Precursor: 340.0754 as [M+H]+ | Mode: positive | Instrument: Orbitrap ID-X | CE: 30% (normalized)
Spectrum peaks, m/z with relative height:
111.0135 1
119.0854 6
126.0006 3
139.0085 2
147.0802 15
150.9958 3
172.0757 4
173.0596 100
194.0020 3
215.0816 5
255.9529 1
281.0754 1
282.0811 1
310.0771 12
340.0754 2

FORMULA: C17H13N3O3S
SMILES: c1(C)ccc2c(C)c(C(=O)Nc3nonc3-c3cccs3)oc2c1
